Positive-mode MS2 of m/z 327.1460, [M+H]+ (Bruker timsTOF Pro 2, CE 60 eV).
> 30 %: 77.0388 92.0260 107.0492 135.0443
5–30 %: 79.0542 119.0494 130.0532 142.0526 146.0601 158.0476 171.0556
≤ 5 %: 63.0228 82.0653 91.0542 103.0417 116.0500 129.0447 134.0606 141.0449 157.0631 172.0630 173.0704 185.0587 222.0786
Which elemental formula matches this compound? C17H18N4O3. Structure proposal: COc1ccc(-c2nc(C#N)c(N3CCC(C(N)=O)CC3)o2)cc1.
